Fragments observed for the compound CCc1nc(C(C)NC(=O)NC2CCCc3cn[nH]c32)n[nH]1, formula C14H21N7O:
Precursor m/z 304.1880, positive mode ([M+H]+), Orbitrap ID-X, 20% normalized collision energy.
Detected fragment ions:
major (> 30 %): [121.076 [C7H9N2+], 138.102 [C7H12N3+], 141.113 [C6H13N4+]]
moderate (5–30 %): [124.087 [C6H10N3+], 142.097, 184.119 [C7H14N5O+]]
minor (≤ 5 %): [98.071 [C4H8N3+], 167.093 [C7H11N4O+]]
